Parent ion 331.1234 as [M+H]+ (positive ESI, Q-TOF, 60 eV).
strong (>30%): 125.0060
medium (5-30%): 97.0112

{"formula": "C16H18N4O2S", "precursor_ion": "C16H19N4O2S+", "fragments": "125.0060 C6H5OS+; 97.0112 C5H5S+", "smiles": "Cc1ccsc1C(=O)N1CCN(c2ncccc2C(N)=O)CC1", "name": "2-[4-(3-methylthiophene-2-carbonyl)piperazin-1-yl]pyridine-3-carboxamide"}
